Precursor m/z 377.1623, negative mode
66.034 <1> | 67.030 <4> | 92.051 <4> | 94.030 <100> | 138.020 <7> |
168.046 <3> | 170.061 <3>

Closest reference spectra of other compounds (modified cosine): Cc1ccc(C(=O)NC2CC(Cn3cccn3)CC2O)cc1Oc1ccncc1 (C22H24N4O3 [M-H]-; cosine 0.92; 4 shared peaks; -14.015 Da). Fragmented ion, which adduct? [M-H]-. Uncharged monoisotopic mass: 378.1692. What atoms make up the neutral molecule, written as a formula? C21H22N4O3. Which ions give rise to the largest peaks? 94.030 C5H4NO-; 92.051 C6H6N-; 67.030 C3H3N2-. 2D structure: n1ccc(C(=O)NC2CC(Cn3cccn3)CC2O)c(Oc2ccccc2)c1. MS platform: Bruker timsTOF Pro 2. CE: 60 eV. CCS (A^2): 191.8.
